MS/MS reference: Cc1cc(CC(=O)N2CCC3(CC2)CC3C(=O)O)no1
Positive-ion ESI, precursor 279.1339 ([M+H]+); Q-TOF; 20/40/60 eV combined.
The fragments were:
* Mz:138.0920, RelativeIntensity:1.00
* Mz:124.0398, RelativeIntensity:0.99
* Mz:261.1240, RelativeIntensity:0.77
* Mz:141.0665, RelativeIntensity:0.68
* Mz:96.0448, RelativeIntensity:0.60
* Mz:121.0653, RelativeIntensity:0.52
* Mz:153.0668, RelativeIntensity:0.52
* Mz:279.1345, RelativeIntensity:0.26
Ion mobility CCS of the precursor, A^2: 163.5
